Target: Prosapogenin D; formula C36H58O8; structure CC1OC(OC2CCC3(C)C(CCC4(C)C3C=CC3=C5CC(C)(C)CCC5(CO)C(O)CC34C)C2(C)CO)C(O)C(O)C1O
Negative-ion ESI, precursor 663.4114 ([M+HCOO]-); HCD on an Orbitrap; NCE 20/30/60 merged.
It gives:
(44.998;92) [CHO2-]
(59.013;100) [C2H3O2-]
(69.034;4) [C4H5O-]
(71.013;17) [C3H3O2-]
(73.029;7) [C3H5O2-]
(85.029;31) [C4H5O2-]
(87.008;3) [C3H3O3-]
(89.024;9) [C3H5O3-]
(97.029;6) [C5H5O2-]
(99.045;7) [C5H7O2-]
(101.024;15) [C4H5O3-]
(133.051;4) [C5H9O4-]
(145.050;41) [C6H9O4-]
(159.030;4) [C6H7O5-]
(354.105;8)
(617.405;88) [C36H57O8-]
(663.411;82)
